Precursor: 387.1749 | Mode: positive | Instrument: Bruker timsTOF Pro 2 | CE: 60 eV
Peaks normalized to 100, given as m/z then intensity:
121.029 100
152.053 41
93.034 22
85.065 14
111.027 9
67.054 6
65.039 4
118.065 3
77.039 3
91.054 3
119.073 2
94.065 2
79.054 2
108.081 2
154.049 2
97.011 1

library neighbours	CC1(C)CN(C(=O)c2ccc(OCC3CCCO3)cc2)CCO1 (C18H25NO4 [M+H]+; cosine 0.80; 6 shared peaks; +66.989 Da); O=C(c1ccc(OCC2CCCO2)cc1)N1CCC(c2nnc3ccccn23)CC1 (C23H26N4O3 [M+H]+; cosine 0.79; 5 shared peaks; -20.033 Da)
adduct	[M+H]+
formula	C21H26N2O3S
fragments	152.053 C8H10NS+; 121.029 C7H5O2+; 118.065 C8H8N+; 93.034 C6H5O+; 85.065 C5H9O+; 67.054 C5H7+; 65.039 C5H5+
smiles	CN(Cc1nc2c(s1)CCCC2)C(=O)c1ccc(OCC2CCCO2)cc1
name	N-methyl-4-[(oxolan-2-yl)methoxy]-N-[(4,5,6,7-tetrahydro-1,3-benzothiazol-2-yl)methyl]benzamide
